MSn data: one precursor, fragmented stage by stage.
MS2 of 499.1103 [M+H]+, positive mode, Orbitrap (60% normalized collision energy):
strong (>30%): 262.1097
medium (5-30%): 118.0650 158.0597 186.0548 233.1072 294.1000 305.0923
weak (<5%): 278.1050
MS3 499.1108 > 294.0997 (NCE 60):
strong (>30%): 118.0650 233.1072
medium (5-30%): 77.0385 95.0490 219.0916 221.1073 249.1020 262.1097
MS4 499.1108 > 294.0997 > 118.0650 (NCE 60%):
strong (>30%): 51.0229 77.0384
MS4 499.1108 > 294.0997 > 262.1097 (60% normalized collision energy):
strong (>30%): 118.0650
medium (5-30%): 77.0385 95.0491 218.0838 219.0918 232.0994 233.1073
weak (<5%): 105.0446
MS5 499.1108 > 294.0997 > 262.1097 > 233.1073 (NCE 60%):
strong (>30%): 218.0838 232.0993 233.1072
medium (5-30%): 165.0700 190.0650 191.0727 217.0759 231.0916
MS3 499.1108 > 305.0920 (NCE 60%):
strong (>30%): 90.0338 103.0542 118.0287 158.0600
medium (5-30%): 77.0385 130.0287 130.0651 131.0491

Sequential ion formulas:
C23H23N4O5S2+ -(C5H10N2O2S2)-> C18H13N2O3+
Formula	C23H22N4O5S2
Smiles	c1cc(S(=O)(=O)Nc2nccs2)ccc1NC1=CC(C)(C(=O)OCC)N(c2ccccc2)C1=O
